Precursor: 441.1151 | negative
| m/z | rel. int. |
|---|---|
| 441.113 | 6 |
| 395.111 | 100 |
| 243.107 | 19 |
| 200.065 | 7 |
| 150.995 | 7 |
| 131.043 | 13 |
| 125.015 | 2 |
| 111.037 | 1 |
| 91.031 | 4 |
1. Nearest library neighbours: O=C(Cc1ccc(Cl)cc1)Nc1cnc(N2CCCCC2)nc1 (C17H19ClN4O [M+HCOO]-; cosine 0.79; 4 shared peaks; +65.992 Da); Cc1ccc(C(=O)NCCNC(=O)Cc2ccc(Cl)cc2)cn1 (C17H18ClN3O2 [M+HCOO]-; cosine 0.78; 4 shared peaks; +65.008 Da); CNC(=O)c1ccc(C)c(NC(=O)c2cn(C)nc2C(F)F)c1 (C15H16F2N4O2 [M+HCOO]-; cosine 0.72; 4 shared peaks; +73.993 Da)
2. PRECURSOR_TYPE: [M+HCOO]-
3. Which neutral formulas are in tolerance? C18H19ClF2N4O2 (+1.1 ppm), C17H26ClFO5S (-1.1 ppm), C26H17FO3 (+1.8 ppm), C24H14F2N4 (-4.4 ppm), C11H24ClF2N4O5P (+7.1 ppm); 176 CHNOPSFCl formulas within 10 ppm
4. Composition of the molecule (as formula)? C18H19ClF2N4O2
5. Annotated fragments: 395.111 C18H18ClF2N4O2-, 243.107 C10H13F2N4O-, 150.995 C8H4ClO-, 131.043 C5H5F2N2-, 91.031 C5H3N2-
6. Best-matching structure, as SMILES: Cn1cc(C(=O)N2CCN(C(=O)Cc3ccc(Cl)cc3)CC2)c(C(F)F)n1
7. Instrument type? Bruker timsTOF Pro 2
8. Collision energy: stepped 20/40/60 eV
9. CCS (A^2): 200.4
